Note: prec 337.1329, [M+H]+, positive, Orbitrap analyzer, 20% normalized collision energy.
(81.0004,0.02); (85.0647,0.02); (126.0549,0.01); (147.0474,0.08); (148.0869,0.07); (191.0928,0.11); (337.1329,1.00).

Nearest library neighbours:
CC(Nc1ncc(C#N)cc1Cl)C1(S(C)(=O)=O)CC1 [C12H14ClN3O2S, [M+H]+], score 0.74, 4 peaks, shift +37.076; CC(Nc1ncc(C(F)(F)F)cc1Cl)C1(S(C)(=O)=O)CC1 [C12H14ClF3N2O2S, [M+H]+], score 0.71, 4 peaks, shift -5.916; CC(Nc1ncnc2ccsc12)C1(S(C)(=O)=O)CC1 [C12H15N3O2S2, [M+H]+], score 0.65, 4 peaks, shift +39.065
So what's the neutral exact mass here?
336.1256
Which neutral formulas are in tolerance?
C15H20N4O3S (0.0 ppm), C13H22F2N4S2 (+0.7 ppm), C10H23F2N2O6P (-1.7 ppm); 31 CHNOPSFCl formulas within 5 ppm
Formula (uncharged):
C15H20N4O3S
Calc. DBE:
8
Which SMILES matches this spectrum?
Cc1cc(C(=O)NC(C)C2(S(C)(=O)=O)CC2)n2nc(C)cc2n1
